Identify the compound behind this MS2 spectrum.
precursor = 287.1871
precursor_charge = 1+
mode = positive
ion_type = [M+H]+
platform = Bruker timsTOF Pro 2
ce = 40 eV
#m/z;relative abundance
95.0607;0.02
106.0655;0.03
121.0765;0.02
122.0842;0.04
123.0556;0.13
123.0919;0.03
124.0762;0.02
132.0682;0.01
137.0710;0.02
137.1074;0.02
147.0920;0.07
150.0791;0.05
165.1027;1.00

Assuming [M+H]+, what neutral mass results? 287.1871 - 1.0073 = 286.1798 Da.
Within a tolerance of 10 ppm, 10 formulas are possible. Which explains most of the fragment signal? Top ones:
C16H22N4O +1.6 ppm, 100%
C13H23FN4O2 -2.4 ppm, 94%
C14H27N2O2P -4.2 ppm, 94%
C16H22N4O was retained as the molecular formula: +1.6 ppm, RDBE 8, best fragment agreement.
MS2 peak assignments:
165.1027 C9H13N2O+, loss of C7H10N2
150.0791 C8H10N2O+, loss of C8H13N2
147.0920 C9H11N2+, loss of C7H12N2O
123.0556 C6H7N2O+, loss of C10H16N2
122.0842 C7H10N2+, loss of C9H13N2O
106.0655 C7H8N+, loss of C9H15N3O
Name: 3-tert-butyl-N-(3-ethylpyridin-4-yl)-1-methyl-1H-pyrazole-4-carboxamide; Formula: C16H22N4O; SMILES: CCc1cnccc1NC(=O)c1cn(C)nc1C(C)(C)C
